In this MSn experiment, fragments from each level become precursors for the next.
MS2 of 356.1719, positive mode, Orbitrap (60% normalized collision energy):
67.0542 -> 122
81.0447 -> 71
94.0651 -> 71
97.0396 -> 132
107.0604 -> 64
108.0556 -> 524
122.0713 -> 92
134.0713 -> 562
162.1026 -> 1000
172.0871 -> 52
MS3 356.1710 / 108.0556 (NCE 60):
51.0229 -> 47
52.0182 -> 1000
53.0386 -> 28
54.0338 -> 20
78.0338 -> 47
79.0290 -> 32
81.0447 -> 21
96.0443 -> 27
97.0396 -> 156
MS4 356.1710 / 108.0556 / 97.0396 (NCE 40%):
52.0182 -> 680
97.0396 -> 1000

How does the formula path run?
C18H22N5O3+, minus C13H16N2O3 gives C5H6N3+
Question: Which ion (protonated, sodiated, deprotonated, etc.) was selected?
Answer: [M+H]+
Question: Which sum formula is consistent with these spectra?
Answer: C18H21N5O3
Question: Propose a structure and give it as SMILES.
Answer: COC(=O)Nc1ccc(NC(=O)C2CCCN(c3cnccn3)C2)cc1
